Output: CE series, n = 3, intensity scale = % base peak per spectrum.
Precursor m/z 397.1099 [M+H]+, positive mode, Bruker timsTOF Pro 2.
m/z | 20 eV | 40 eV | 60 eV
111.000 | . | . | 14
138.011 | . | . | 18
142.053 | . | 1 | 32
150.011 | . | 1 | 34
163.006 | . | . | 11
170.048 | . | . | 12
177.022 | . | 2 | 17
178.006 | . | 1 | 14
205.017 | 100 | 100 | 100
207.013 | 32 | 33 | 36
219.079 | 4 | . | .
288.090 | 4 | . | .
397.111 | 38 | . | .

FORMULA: C17H21ClN4O3S
SMILES: CCS(=O)(=O)NC1CCN(C(=O)c2cnn(-c3ccc(Cl)cc3)c2)CC1
